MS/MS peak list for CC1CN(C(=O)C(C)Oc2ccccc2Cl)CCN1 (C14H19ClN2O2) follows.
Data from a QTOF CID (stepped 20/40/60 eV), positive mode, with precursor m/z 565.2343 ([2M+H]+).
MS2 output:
>30%: m/z 283.121 [C14H20ClN2O2+]
5-30%: m/z 127.122 [C7H15N2+]
<5%: m/z 99.093 [C5H11N2+] 101.108 [C5H13N2+] 155.117 [C8H15N2O+] 226.064 [C11H13ClNO2+]
Collision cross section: 231.9
